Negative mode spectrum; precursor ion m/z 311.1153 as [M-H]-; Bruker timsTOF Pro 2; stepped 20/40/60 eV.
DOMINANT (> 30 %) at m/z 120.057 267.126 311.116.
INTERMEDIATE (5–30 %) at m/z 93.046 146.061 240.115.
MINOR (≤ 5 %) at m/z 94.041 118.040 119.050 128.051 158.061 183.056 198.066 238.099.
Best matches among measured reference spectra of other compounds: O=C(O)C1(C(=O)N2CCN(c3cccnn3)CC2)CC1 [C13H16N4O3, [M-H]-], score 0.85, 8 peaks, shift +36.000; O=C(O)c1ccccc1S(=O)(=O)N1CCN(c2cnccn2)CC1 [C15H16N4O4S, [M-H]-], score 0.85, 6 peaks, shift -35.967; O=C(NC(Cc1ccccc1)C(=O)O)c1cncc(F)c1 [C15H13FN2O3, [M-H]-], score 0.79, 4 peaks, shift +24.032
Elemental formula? C16H16N4O3
Precursor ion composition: C16H15N4O3-
Main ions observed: 267.126 C15H15N4O-, 238.099 C14H12N3O-, 146.061 C9H8NO-, 120.057 C6H6N3-, 93.046 C5H5N2-
Note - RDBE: 11
Which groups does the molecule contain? carboxylic acid; amide; benzene ring; piperazine
Which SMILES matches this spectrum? O=C(O)c1cccc(C(=O)N2CCN(c3cnccn3)CC2)c1
